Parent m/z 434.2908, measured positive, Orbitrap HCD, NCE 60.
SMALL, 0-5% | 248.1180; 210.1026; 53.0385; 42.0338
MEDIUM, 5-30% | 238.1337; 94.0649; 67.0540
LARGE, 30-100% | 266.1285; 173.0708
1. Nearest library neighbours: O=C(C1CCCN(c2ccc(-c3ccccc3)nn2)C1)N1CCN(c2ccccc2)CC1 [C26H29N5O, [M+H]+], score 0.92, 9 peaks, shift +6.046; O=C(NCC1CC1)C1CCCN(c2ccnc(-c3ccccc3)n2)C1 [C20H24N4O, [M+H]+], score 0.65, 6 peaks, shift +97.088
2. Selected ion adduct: [M+H]+
3. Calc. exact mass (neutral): 433.2842
4. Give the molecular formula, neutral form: C26H35N5O
5. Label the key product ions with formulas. 266.1285 C16H16N3O+, 238.1337 C15H16N3+, 173.0708 C10H9N2O+, 94.0649 C6H8N+, 67.0540 C5H7+
6. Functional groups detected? amide, tertiary amine, benzene ring, piperidine, piperazine
7. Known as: 3-[3-(4-CYCLOHEXYLPIPERAZINE-1-CARBONYL)PIPERIDIN-1-YL]-6-PHENYLPYRIDAZINE
8. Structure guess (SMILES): O=C(C1CCCN(c2ccc(-c3ccccc3)nn2)C1)N1CCN(C2CCCCC2)CC1
